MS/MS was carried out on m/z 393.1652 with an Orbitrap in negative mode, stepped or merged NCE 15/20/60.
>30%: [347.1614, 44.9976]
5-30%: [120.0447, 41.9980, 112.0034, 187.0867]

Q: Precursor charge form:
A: [M+HCOO]-
Q: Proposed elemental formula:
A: C18H24N2O5
Q: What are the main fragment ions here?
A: 187.0867 C11H11N2O-; 120.0447 C7H6NO-; 112.0034 C4H2NO3-; 44.9976 CHO2-; 41.9980 CNO-
Q: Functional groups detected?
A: ester, amide, methoxy, carbamate, benzene ring, pyrrolidine
Q: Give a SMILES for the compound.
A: COC(=O)C1CC(NC(=O)c2ccccc2)CN1C(=O)OC(C)(C)C
